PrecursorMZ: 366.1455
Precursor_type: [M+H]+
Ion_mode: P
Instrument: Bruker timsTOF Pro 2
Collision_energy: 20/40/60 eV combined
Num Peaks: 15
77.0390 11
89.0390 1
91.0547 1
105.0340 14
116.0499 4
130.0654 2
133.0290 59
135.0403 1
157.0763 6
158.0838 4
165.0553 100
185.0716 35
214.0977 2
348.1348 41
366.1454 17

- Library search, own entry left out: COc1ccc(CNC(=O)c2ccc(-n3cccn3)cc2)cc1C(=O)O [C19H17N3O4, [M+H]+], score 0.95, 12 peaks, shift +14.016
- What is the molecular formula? C20H19N3O4
- Report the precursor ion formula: C20H20N3O4+
- Label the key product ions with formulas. 348.1348 C20H18N3O3+; 165.0553 C9H9O3+; 133.0290 C8H5O2+
- What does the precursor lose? H2O (water) to 348.1348
- Elucidated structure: COc1ccc(CNC(=O)c2ccc(-n3nccc3C)cc2)cc1C(=O)O
- Compound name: 2-methoxy-5-({[4-(5-methyl-1H-pyrazol-1-yl)phenyl]formamido}methyl)benzoic acid
